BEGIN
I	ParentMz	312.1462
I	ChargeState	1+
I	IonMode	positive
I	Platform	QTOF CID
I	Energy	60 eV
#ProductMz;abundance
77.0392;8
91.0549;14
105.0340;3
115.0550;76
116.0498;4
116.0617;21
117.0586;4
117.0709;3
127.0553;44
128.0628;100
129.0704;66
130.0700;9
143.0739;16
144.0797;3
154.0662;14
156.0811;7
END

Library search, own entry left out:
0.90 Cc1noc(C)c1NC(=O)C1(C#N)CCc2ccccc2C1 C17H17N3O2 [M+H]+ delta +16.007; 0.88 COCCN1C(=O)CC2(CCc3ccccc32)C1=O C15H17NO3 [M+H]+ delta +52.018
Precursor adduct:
[M+H]+
Chemical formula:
C16H17N5O2
What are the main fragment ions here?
143.0739 C10H9N+; 129.0704 C10H9+; 128.0628 C10H8+; 127.0553 C10H7+; 115.0550 C9H7+
Anyone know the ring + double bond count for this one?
11
Give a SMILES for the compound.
Cc1nonc1CNC(=O)N1CC(C#N)C(c2ccccc2)C1
